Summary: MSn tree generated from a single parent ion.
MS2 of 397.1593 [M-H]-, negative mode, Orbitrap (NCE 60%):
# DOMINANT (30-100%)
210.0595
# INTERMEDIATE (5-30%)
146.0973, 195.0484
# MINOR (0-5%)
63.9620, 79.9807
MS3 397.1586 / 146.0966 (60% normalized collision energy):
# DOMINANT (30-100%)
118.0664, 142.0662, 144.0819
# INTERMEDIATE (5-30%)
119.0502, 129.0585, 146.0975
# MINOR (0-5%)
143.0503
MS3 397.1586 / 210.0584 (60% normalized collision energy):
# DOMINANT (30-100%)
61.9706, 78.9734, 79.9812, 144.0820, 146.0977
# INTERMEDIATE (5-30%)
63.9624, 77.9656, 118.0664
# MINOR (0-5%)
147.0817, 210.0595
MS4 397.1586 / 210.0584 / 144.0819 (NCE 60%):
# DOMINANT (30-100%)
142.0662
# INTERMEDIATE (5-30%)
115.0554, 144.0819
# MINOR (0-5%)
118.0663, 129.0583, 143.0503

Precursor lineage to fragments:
C22H25N2O3S-, minus C12H13NO3S gives C10H12N-
C22H25N2O3S-, minus C12H13NO gives C10H12NO2S-, minus H2O2S gives C10H10N-
Anyone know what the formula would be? C22H26N2O3S. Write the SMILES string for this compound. Cc1ccc(N2CC(CNS(=O)(=O)c3ccc4c(c3)CCCC4)CC2=O)cc1.
